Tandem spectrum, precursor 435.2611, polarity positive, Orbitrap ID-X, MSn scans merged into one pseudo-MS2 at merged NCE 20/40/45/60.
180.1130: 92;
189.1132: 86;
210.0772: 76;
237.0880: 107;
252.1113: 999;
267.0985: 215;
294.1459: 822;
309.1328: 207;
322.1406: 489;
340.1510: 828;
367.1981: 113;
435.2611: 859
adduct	[M+H]+
neutral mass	434.2543
formula	C23H30N8O
rdbe	13
groups	amide, secondary amine, pyridine, piperazine, pyrimidine
smiles	CN(C)C(=O)c1cc2cnc(Nc3ccc(N4CCNCC4)cn3)nc2n1C1CCCC1
name	Ribociclib
